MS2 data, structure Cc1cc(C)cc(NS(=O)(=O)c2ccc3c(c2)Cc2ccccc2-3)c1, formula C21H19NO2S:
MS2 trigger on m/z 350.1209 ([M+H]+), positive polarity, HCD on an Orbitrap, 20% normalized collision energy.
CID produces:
dominant (>30%):
121.0883 [C8H11N+]
intermediate (5-30%):
136.0755 229.0318 [C13H9O2S+]
minor (<5%):
160.0753 181.0650
